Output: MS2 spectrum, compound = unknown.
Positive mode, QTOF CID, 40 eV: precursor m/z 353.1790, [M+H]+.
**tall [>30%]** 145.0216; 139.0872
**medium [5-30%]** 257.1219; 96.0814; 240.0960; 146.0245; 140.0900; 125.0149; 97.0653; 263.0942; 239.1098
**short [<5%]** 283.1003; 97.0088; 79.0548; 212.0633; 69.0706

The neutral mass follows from [M+H]+ as 353.1790 - 1.0073 = 352.1717 Da.
Exam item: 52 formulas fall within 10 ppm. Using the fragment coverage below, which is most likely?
C10H22F2N10S -0.1 ppm, 96%
C18H26FN2O2P +0.4 ppm, 97%
C17H22F2N4O2 +1.8 ppm, 100%
The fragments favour C17H22F2N4O2 (+1.8 ppm; RDBE 8).
Interpreting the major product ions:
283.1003 C12H13F2N4O2+, loss of C5H10
263.0942 C12H12FN4O2+, loss of C5H11F
257.1219 C11H15F2N4O+, loss of C6H8O
240.0960 C11H12F2N3O+, loss of C6H11NO
239.1098 C11H13F2N4+, loss of C6H10O2
145.0216 C5H3F2N2O+, loss of C12H20N2O
125.0149 C5H2FN2O+, loss of C12H21FN2O
97.0653 C6H9O+, loss of C11H14F2N4O
96.0814 C6H10N+, loss of C11H13F2N3O2
Substructure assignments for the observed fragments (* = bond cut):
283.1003 *C(=O)N1CC2CCC(C1)N2C(=O)c1cc(C(F)F)[nH]n1
257.1219 *N1CC2CCC(C1)N2C(=O)c1cc(C(F)F)[nH]n1
240.0960 *CC1CCC(C*)N1C(=O)c1cc(C(F)F)[nH]n1
145.0216 *C(=O)c1cc(C(F)F)[nH]n1
These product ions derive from n1[nH]c(C(F)F)cc1C(=O)N1C2CCC1CN(C(=O)CC1(C)CC1)C2, molecular formula C17H22F2N4O2.
